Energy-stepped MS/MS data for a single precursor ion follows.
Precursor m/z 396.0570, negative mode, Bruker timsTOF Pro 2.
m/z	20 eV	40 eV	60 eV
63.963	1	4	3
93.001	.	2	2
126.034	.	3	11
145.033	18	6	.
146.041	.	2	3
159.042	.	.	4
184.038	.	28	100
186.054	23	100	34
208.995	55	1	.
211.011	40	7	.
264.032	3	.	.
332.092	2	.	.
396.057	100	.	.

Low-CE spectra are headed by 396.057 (C15H17F3NO4S2-); high-CE spectra are headed by 184.038 (C9H5F3N-).
In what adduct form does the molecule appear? [M-H]-. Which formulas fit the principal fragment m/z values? 211.011 C6H11O4S2-, 208.995 C6H9O4S2-, 186.054 C9H7F3N-, 184.038 C9H5F3N-, 145.033 C6H9O2S-. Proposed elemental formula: C15H18F3NO4S2. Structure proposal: O=S1(=O)CCCC(CS(=O)(=O)N2CCc3c2cccc3C(F)(F)F)C1.
